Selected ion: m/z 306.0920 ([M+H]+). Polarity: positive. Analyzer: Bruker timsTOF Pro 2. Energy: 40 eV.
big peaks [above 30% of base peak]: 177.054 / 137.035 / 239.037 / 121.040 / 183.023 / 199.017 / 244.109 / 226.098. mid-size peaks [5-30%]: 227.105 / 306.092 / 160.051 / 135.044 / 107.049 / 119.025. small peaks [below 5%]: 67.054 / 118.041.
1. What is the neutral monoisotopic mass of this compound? 305.0834
2. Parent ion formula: C14H16N3O3S+
3. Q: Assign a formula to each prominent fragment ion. 239.037 C9H9N3O3S+; 226.098 C13H12N3O+; 121.040 C6H5N2O+
4. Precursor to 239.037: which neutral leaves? C5H7
5. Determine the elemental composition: C14H15N3O3S
6. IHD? 9
7. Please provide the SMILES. CS(=O)(=O)c1cc(-c2noc(CC3C=CCC3)n2)ccn1
